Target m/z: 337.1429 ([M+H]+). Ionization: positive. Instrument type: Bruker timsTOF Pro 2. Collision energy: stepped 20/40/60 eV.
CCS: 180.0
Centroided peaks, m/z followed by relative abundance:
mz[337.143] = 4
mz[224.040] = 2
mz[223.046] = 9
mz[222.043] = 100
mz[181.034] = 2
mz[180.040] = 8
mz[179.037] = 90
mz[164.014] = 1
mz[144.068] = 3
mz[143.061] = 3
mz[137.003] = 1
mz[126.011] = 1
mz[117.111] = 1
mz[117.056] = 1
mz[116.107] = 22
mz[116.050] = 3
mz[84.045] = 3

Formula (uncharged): C16H21ClN4O2
What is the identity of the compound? N-[(7-chloro-1-methyl-1H-1,3-benzodiazol-2-yl)methyl]-3-methyl-1,4-oxazepane-4-carboxamide
Structure, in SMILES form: CC1COCCCN1C(=O)NCc1nc2cccc(Cl)c2n1C
